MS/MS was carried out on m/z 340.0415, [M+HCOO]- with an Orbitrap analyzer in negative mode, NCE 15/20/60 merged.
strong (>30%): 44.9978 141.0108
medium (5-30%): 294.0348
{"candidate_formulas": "C14H14ClNO2S (-0.3 ppm), C8H13ClF3NO5 (-0.5 ppm), C6H16Cl2FN5OS (-1.2 ppm), C9H17ClF3NS2 (-3.4 ppm), C7H17Cl2FN3O2P (+4.6 ppm); 32 CHNOPSFCl formulas within 5 ppm", "formula": "C14H14ClNO2S", "class": "Organoheterocyclic compounds > Thiophenes > Thiophene carboxylic acids and derivatives", "smiles": "Cc1cc(Cl)ccc1OCCNC(=O)c1cccs1"}
